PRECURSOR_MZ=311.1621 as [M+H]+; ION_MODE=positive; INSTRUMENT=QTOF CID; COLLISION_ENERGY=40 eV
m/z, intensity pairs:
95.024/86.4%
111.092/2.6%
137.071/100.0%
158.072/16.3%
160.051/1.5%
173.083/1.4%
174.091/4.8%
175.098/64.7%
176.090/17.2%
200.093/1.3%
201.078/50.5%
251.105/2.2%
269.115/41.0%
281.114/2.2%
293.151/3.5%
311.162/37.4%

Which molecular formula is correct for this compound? C16H18N6O
Give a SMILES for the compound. CCCn1cc(C(=O)Nc2cccc(-c3nncn3C)c2)cn1
